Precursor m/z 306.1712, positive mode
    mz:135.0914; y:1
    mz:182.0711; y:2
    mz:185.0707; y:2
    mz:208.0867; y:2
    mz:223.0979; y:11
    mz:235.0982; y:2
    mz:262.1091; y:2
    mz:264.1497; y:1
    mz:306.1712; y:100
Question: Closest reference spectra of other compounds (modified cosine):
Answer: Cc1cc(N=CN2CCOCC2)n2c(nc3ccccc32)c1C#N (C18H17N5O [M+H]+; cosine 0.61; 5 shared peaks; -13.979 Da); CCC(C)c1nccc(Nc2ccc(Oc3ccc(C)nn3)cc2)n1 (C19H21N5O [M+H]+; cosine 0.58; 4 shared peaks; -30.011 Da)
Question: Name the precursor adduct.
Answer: [M+H]+
Question: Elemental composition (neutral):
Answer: C18H19N5
Question: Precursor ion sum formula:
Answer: C18H20N5+
Question: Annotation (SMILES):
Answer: CCN(C=Nc1cc(C)c(C#N)c2nc3ccccc3n12)CC
Question: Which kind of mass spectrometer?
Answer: Orbitrap ID-X
Question: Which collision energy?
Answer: NCE 20/60 merged
